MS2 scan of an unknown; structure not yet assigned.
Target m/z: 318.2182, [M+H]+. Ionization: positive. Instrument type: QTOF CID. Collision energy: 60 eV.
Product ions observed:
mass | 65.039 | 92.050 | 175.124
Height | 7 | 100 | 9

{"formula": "C18H27N3O2", "groups": "amide; tertiary amine; pyridine; piperidine; morpholine", "smiles": "CC1CN(C(=O)C2CCCCN2Cc2cccnc2)CC(C)O1"}
